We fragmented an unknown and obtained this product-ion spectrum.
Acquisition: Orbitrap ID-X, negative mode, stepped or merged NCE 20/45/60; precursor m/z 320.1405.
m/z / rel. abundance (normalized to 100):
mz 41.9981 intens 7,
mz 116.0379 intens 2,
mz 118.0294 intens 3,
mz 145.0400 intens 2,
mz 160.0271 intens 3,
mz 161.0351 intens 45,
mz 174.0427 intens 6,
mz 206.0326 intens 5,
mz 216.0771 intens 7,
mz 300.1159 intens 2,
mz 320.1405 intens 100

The [M-H]- assignment implies a neutral mass of 320.1405 + 1.0073 = 321.1478 Da.
Q: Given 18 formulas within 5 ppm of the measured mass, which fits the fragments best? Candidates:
C19H19N3O2 +0.2 ppm, 91%
C11H21ClFN7O -0.7 ppm, 83%
C9H17F2N9O2 +1.4 ppm, 34%
C16H20FN3O3 -3.4 ppm, 91%
Coverage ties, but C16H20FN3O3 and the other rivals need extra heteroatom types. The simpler C19H19N3O2 is right (+0.2 ppm; RDBE 12).
Top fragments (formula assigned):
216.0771 C11H10N3O2-, loss of C8H8
174.0427 C9H6N2O2-, loss of C10H12N
161.0351 C8H5N2O2-, loss of C11H13N
41.9981 CNO-, loss of C18H18N2O; cyanate
Give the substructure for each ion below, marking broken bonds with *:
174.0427 *Cn1c(=O)[nH]c2ccccc2c1=O
161.0351 *n1c(=O)[nH]c2ccccc2c1=O
Formula C19H19N3O2 - structure O=c1[nH]c2ccccc2c(=O)n1CCN1CCc2ccccc2C1.
